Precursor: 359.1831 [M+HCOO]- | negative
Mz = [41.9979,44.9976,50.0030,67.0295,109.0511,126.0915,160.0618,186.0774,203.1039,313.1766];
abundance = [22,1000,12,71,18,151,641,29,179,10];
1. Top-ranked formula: C16H22N6O
2. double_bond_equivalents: 9
3. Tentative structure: O=C(NCCNc1ccc(-n2cccn2)nn1)C1CCCCC1
4. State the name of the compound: N-(2-((6-(1H-pyrazol-1-yl)pyridazin-3-yl)amino)ethyl)cyclohexanecarboxamide
5. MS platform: Orbitrap ID-X
6. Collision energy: NCE 60
